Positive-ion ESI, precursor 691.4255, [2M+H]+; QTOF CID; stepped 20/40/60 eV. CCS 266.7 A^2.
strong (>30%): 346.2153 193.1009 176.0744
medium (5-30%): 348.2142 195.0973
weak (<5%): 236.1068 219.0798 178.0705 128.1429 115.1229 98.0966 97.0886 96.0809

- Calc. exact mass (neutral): 345.2086
- Suggest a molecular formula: C16H31N3O3S
- Canonical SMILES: CC1CN(S(C)(=O)=O)CCC1NC(=O)NC1CCCCCCC1
